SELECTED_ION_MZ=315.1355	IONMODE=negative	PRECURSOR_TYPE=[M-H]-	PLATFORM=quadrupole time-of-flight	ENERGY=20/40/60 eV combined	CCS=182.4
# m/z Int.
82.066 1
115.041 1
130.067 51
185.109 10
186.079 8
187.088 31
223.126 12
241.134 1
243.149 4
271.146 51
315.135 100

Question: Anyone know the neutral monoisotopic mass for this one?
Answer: 316.1423
Question: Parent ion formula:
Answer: C17H19N2O4-
Question: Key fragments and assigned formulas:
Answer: 271.146 C16H19N2O2-, 243.149 C15H19N2O-, 223.126 C15H15N2-, 187.088 C11H11N2O-, 186.079 C8H12NO4-, 185.109 C12H13N2-, 130.067 C9H8N-
Question: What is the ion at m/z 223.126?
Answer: C15H15N2-
Question: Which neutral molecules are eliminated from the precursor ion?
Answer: CO2 (carbon dioxide) to 271.146
Question: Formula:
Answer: C17H20N2O4
Question: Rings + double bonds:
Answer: 9
Question: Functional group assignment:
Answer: carboxylic acid; amide; benzene ring; indole
Question: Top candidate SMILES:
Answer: Cn1ccc2c(C(=O)N(CC(=O)O)C3CCOCC3)cccc21
Question: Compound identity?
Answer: 2-[1-(1-methyl-1H-indol-4-yl)-N-(oxan-4-yl)formamido]acetic acid
